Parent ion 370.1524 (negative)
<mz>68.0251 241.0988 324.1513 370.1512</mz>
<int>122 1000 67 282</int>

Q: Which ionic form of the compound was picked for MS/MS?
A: [M+HCOO]-
Q: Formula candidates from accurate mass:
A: C17H19N5O2 (+1.0 ppm), C17H27NOS2 (+2.4 ppm), C16H24ClN3O2 (-4.6 ppm); 30 CHNOPSFCl formulas within 10 ppm
Q: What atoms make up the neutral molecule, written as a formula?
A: C17H19N5O2
Q: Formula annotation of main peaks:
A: 241.0988 C14H13N2O2-; 68.0251 C2H2N3-
Q: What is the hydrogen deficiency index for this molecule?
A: 11
Q: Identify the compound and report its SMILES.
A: n1(CC2(O)CCN(C(=O)CCc3ccc(C#N)cc3)C2)ccnn1
Q: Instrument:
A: Bruker timsTOF Pro 2
Q: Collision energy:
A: 20 eV
Q: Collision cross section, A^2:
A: 187.2
